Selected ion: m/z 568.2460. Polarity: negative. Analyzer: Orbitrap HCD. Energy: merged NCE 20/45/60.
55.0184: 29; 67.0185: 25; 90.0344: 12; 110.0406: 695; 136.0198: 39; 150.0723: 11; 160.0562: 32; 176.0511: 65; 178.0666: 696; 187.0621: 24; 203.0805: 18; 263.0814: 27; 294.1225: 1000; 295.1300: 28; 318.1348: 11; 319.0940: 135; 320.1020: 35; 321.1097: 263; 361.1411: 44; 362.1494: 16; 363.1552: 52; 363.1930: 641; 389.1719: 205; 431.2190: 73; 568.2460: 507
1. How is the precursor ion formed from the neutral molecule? [M-H]-
2. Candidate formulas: C24H37F2N9OS2 (+0.4 ppm), C23H44N3O9PS (-0.5 ppm), C31H32FN7O3 (-3.1 ppm), C26H43F3NO5PS (-3.3 ppm); 203 CHNOPSFCl formulas within 5 ppm
3. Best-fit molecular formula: C31H32FN7O3
4. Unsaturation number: 19
5. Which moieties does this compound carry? amide, aniline nitrogen, benzene ring, pyrimidine, aryl fluoride
6. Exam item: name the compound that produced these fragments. CDK9-IN-8
7. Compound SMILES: CN(C)C(=O)c1cc2cnc(Nc3ccc(NC(=O)C4(C(=O)Nc5ccc(F)cc5)CC4)cc3)nc2n1C1CCCC1
